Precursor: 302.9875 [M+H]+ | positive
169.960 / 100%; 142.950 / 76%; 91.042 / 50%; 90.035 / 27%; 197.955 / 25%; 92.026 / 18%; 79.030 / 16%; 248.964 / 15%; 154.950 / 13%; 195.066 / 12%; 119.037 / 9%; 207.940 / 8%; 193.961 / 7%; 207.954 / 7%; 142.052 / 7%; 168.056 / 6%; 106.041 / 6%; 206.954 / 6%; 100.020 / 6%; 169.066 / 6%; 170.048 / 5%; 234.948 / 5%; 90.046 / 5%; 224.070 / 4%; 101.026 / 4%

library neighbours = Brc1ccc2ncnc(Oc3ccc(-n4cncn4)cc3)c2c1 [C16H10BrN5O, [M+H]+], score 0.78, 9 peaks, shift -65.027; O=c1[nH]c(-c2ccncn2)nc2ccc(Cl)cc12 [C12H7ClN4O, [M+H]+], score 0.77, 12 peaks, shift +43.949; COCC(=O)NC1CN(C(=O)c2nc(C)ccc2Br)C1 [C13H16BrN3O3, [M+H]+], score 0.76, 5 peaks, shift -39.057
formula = C12H7BrN4O
smiles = c1cc(-c2nc3ccc(Br)cc3c(=O)[nH]2)ncn1
instrument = Bruker timsTOF Pro 2
collision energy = 60 eV
ccs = 154.4
